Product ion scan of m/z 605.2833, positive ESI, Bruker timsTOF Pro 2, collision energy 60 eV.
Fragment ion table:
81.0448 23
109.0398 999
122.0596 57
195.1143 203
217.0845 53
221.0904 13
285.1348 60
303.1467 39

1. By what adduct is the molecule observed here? [2M+H]+
2. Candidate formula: C15H18N4O3
3. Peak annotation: 285.1348 C15H17N4O2+, 195.1143 C10H15N2O2+, 109.0398 C5H5N2O+
4. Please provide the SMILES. Cc1nc(C(=O)Nc2ccc(OCC(=O)N(C)C)cc2)c[nH]1
5. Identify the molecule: N-{4-[(dimethylcarbamoyl)methoxy]phenyl}-2-methyl-1H-imidazole-4-carboxamide
